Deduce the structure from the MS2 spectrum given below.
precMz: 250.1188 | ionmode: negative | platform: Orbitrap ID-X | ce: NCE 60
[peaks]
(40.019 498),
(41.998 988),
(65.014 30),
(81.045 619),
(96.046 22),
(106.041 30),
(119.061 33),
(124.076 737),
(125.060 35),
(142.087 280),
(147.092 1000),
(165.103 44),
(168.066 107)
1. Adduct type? [M-H]-
2. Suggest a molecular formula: C12H17N3O3
3. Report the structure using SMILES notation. Cc1cc(C(=O)NC2CCC(C(=O)O)CC2)n[nH]1
